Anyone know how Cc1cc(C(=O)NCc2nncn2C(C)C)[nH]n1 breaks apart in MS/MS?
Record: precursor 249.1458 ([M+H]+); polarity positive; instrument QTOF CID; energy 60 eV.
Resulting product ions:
Intense, above 30% of base peak | 109.040 [C5H5N2O+]
Moderate, 5-30% | 108.056 [C5H6N3+], 82.041 [C3H4N3+]
Faint, below 5% | 70.041 [C2H4N3+]
